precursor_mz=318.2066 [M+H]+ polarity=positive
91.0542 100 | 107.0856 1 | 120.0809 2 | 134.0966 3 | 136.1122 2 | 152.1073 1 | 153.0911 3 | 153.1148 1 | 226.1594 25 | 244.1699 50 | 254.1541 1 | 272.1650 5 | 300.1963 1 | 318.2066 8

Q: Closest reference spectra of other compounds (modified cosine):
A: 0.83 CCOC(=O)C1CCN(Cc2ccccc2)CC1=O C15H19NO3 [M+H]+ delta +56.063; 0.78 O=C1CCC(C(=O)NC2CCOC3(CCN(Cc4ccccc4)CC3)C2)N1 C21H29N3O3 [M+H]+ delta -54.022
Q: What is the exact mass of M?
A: 317.1991
Q: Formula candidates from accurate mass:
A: C19H27NO3 (+0.7 ppm), C12H27N7OS (-1.4 ppm), C9H25F2N7O3 (+2.0 ppm); 8 CHNOPSFCl formulas within 5 ppm
Q: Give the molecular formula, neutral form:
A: C19H27NO3
Q: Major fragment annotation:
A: 272.1650 C17H22NO2+, 244.1699 C16H22NO+, 226.1594 C16H20N+, 91.0542 C7H7+
Q: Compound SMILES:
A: CCOC(=O)C12CCC(O)CC1CCN(Cc1ccccc1)C2
Q: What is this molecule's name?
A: ethyl 2-benzyl-6-hydroxyoctahydro-8a(1H)-isoquinolinecarboxylate
Q: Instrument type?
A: Orbitrap ID-X
Q: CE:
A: NCE 45%
